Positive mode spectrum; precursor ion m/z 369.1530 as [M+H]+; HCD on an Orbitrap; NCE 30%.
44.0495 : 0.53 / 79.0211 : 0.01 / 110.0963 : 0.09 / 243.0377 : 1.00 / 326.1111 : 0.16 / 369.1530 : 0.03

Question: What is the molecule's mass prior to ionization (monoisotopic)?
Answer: 368.1460
Question: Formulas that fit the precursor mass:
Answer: C11H21FN6O7 (+0.4 ppm), C17H19F3N4O2 (-0.8 ppm), C9H23F3N6O4S (+1.0 ppm), C12H20ClF3N8 (+1.5 ppm), C13H29N4O2PS2 (-3.3 ppm); 44 CHNOPSFCl formulas within 5 ppm
Question: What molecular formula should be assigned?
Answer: C17H19F3N4O2
Question: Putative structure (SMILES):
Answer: CN1CC=C(CNC(=O)c2ccc3c(c2)[nH]c(=O)n3CC(F)(F)F)CC1
